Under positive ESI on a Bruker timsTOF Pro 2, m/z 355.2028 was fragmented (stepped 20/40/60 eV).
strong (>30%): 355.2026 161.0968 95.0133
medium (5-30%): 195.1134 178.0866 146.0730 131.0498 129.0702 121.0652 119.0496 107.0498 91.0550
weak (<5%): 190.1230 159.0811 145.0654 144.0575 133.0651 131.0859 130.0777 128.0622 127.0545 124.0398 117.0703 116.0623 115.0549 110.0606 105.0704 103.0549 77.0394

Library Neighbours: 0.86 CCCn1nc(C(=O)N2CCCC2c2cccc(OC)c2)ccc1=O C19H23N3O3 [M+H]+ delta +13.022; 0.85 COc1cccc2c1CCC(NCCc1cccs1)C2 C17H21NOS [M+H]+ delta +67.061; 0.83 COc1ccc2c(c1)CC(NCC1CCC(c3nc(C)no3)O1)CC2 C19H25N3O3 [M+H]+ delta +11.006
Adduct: [M+H]+
Neutral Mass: 354.1943
Formula: C21H26N2O3
Fragments: 178.0866 C10H12NO2+; 161.0968 C11H13O+; 95.0133 C5H3O2+
Rdbe: 10
Name: 1-(furan-3-carbonyl)-N-(5-methoxy-1,2,3,4-tetrahydronaphthalen-2-yl)piperidin-4-amine
Smiles: COc1cccc2c1CCC(NC1CCN(C(=O)c3ccoc3)CC1)C2
